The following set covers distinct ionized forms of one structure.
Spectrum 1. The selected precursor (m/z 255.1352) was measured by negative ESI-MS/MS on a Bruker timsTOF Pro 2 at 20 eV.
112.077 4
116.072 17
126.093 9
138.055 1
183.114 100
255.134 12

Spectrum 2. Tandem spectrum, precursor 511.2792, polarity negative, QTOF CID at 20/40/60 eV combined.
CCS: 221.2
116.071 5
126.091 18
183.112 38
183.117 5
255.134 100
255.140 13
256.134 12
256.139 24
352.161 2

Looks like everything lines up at 256.1425 from 255.1352 as [M-H]-; 256.1432 from 511.2792 as [2M-H]- neutral.
1. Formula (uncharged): C12H20N2O4
2. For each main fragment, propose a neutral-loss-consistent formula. from the [M-H]- precursor, 183.114 C9H15N2O2-; 126.093 C7H12NO-; 116.072 C5H10NO2-; 112.077 C6H10NO-
3. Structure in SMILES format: CCN(CCC(=O)O)C(=O)C1CCN(C)C(=O)C1
